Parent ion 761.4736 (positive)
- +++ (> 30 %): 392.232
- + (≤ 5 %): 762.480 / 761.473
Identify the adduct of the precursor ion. [2M+Na]+
What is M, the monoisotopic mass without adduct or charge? 369.2416
Based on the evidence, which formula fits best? C22H31N3O2
Which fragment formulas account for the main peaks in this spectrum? 392.232 C22H31N3NaO2+
MS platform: Bruker timsTOF Pro 2
CE: stepped 20/40/60 eV
Collision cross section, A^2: 279.6
